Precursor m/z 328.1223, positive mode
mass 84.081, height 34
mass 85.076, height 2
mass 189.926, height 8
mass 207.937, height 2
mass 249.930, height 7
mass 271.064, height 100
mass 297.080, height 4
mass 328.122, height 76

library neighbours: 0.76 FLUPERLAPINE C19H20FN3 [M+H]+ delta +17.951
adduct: [M+H]+
formula: C18H18ClN3O
precursor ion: C18H19ClN3O+
fragments: 297.080 C17H14ClN2O+; 271.064 C15H12ClN2O+; 84.081 C5H10N+
neutral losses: CH5N (methylamine) to 297.080
name: loxapine
smiles: CN1CCN(C2=Nc3ccccc3Oc3ccc(Cl)cc32)CC1
instrument: Orbitrap ID-X
collision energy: 20% (normalized)
